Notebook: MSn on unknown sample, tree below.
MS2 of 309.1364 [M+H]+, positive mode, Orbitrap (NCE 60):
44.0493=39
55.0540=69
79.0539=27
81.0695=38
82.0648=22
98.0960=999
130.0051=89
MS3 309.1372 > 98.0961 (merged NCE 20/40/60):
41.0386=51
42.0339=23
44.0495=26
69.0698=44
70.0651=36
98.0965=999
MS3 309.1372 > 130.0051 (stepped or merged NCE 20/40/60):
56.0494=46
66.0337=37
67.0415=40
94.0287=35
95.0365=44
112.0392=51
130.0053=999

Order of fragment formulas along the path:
C16H22ClN2O2+ -(C10H10ClNO2)-> C6H12N+
C16H22ClN2O2+ -(C11H17NO)-> C5H5ClNO+
Formula	C16H21ClN2O2
Smiles	C(Oc1ccncc1Cl)C1CCN(C(=O)CC2CC2)CC1
